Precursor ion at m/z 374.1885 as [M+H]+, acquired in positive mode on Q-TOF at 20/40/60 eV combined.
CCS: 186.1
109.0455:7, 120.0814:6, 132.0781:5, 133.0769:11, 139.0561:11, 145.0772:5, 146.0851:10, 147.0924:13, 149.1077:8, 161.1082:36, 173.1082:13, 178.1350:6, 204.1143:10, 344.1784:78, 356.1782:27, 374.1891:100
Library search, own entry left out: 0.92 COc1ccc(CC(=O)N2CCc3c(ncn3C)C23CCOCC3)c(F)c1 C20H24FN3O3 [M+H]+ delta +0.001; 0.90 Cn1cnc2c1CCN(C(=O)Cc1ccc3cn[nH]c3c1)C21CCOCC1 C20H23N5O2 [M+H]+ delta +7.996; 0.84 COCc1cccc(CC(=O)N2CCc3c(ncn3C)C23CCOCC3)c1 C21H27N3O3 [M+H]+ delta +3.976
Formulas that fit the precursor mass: C13H24FN9OS (+1.0 ppm), C20H24FN3O3 (+2.8 ppm), C10H28N7O6P (-7.1 ppm); 69 CHNOPSFCl formulas within 10 ppm
Candidate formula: C20H24FN3O3
Annotated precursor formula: C20H25FN3O3+
Can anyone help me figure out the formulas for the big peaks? 356.1782 C20H23FN3O2+; 344.1784 C19H23FN3O2+; 149.1077 C9H13N2+; 139.0561 C8H8FO+; 109.0455 C7H6F+
Give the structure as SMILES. COc1ccc(F)cc1CC(=O)N1CCc2c(ncn2C)C12CCOCC2
